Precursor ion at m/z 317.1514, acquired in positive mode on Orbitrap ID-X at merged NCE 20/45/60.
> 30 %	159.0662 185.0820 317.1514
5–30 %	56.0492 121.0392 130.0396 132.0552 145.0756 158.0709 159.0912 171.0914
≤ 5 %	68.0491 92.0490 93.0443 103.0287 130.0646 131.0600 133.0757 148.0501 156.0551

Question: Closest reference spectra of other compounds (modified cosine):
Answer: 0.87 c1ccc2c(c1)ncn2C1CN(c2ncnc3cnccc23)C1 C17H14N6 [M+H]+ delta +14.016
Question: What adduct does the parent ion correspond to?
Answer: [M+H]+
Question: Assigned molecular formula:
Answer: C18H16N6
Question: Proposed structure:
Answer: Cc1nc2ccccc2n1C1CN(c2ncnc3ncccc23)C1
